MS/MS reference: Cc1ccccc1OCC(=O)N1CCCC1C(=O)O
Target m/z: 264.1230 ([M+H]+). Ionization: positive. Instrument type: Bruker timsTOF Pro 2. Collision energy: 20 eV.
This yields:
{"MZ": [264.1244, 218.1183, 190.1233, 157.0749, 156.0663, 128.0718, 121.0660, 116.0716, 112.0761, 100.0771, 93.0707, 91.0555, 70.0665], "i": [28, 82, 100, 6, 6, 20, 49, 5, 2, 4, 3, 7, 5]}
